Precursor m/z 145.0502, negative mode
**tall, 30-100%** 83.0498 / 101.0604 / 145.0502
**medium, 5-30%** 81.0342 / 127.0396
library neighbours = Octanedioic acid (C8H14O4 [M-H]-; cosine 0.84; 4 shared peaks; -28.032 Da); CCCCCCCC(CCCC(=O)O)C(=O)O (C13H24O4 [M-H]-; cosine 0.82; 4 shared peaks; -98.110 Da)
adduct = [M-H]-
candidate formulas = C6H10O4 (-3.0 ppm)
formula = C6H10O4
smiles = OC(=O)CCCCC(=O)O
name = adipic acid
instrument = Orbitrap ID-X
collision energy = 20% (normalized)
